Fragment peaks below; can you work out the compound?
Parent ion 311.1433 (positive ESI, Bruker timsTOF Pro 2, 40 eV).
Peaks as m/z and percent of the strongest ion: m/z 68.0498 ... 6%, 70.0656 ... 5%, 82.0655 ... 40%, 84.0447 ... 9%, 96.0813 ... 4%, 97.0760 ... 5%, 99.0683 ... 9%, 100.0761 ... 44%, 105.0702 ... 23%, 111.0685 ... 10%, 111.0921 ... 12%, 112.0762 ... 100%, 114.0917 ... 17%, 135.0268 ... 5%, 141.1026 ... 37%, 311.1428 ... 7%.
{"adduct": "[M+H]+", "formula": "C15H22N2O3S", "smiles": "CCc1ccccc1S(=O)(=O)N1CC2OCCN(C)C2C1"}
